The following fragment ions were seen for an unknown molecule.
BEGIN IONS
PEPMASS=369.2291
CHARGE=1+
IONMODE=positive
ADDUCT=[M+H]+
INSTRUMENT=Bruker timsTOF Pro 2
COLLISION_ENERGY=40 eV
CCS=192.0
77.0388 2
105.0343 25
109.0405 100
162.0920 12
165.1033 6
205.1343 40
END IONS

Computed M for [M+H]+: 369.2291 - 1.0073 = 368.2218
Elemental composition C21H28N4O2 (+1.6 ppm, RDBE 10), picked from 41 formulas within 10 ppm.
Breaking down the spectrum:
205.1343 C12H17N2O+, loss of C9H12N2O
165.1033 C9H13N2O+, loss of C12H16N2O
162.0920 C10H12NO+, loss of C11H17N3O
109.0405 C5H5N2O+, loss of C16H24N2O
105.0343 C7H5O+, loss of C14H24N4O; benzoyl
Fragment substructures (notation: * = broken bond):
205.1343 *N1CCCN(C(=O)c2ccccc2)CC1
165.1033 *C(=O)c1cn(C(C)(C)C)nc1C
109.0405 *C(=O)c1cn(*)nc1C
105.0343 *C(=O)c1ccccc1
Correct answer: c1c(C(=O)N2CCCN(C(=O)c3ccccc3)CC2)c(C)nn1C(C)(C)C with formula C21H28N4O2
